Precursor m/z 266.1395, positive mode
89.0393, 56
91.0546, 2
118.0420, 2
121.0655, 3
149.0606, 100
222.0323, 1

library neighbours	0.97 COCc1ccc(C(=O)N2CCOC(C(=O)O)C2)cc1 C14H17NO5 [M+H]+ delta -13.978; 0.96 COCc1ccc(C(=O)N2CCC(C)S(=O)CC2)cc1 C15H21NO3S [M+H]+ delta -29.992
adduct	[M+H]+
formula	C14H19NO4
fragments	149.0606 C9H9O2+, 89.0393 C7H5+
smiles	C(CN(CC)C(=O)c1ccc(COC)cc1)C(=O)O
instrument	Bruker timsTOF Pro 2
collision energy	20/40/60 eV combined
ccs	162.6
